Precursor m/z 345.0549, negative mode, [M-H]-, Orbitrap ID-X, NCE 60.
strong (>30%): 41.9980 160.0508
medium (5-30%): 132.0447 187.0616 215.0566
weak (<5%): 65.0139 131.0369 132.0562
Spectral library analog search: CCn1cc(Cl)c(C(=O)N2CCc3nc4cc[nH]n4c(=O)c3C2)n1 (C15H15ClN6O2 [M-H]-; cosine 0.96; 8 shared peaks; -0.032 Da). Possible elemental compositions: C8H16ClFN6O4S (-1.3 ppm), C11H15ClN6O3S (+2.0 ppm), C11H17F3N2O3S2 (-3.2 ppm), C16H12ClFN4O2 (-3.2 ppm), C9H17ClFN4O5P (+3.7 ppm); 61 CHNOPSFCl formulas within 5 ppm. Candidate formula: C16H12ClFN4O2. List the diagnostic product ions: 41.9980 = cyanate. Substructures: amide, benzene ring, pyrazole, pyrimidine, aryl fluoride, aryl chloride. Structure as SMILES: O=C(c1cc(F)ccc1Cl)N1CCc2nc3cc[nH]n3c(=O)c2C1.
